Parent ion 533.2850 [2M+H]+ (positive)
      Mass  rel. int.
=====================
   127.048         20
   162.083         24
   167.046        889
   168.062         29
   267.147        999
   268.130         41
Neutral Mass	266.1379
Formula	C12H18N4O3
Fragments	267.147 C12H19N4O3+, 167.046 C7H7N2O3+
Rdbe	6
Smiles	COc1ncnc(OC)c1C(=O)N1CCCNCC1
Name	1-(4,6-dimethoxypyrimidine-5-carbonyl)-1,4-diazepane
Instrument	Bruker timsTOF Pro 2
Collision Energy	stepped 20/40/60 eV
